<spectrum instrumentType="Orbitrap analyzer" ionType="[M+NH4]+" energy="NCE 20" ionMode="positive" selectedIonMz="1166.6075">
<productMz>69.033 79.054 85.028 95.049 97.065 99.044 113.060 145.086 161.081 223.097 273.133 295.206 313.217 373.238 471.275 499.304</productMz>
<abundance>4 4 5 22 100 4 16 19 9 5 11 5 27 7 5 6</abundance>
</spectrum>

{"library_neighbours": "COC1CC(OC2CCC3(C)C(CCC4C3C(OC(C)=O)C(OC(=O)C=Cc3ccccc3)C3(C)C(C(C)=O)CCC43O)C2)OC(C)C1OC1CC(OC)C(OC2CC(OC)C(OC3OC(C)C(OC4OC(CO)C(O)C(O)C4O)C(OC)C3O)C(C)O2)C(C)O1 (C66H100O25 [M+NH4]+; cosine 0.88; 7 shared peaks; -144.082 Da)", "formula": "C59H88O22", "smiles": "O(C1CCC2(C)C(=CCC3C2C(OC(C)=O)C(OC(=O)C=Cc2ccccc2)C2(C)C(C(C)O)CCC32O)C1)C1CC(OC)C(OC2CC(OC)C(OC3OC(C)C(OC4OC(CO)C(O)C(O)C4O)C(OC)C3O)C(C)O2)C(C)O1"}
